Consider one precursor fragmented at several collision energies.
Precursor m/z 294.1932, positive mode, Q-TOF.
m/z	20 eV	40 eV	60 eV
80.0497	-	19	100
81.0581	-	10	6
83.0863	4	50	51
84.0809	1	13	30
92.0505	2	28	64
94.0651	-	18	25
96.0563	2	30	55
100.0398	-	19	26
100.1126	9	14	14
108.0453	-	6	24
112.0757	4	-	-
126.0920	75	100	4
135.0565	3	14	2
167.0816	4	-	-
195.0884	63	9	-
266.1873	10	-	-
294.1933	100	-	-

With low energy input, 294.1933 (C14H24N5O2+) is the prominent product ion; with high energy input, 80.0497 (C5H6N+) is.
ADDUCT	[M+H]+
FRAGMENTS	195.0884 C8H11N4O2+; 135.0565 C7H7N2O+; 126.0920 C7H12NO+; 108.0453 C6H6NO+; 100.1126 C6H14N+; 100.0398 C4H6NO2+; 96.0563 C4H6N3+; 94.0651 C6H8N+
FORMULA	C14H23N5O2
SMILES	N1(C(=O)N2CCC(C)CC2)CC(OC)C(c2c[nH]nn2)C1
